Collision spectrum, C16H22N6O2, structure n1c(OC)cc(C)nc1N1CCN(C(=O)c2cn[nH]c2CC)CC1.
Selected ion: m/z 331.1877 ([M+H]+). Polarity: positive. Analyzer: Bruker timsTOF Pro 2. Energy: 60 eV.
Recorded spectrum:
(80.0381,3)
(83.0614,3)
(95.0614,16)
(108.0330,17)
(109.0770,4)
(110.0607,2)
(123.0561,100)
(140.0825,2)
(151.0742,5)
(166.0984,25)
